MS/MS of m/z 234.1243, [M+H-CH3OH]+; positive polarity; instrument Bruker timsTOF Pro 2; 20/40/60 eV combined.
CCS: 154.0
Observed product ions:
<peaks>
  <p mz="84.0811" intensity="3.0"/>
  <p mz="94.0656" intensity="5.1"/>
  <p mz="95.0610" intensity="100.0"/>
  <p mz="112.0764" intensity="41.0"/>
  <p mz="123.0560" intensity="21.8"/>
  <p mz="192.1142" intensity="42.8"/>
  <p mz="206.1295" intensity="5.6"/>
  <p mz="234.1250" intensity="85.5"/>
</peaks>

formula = C13H19N3O3
smiles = COC(C(=O)N1CCC2CC2(O)C1)c1cnn(C)c1
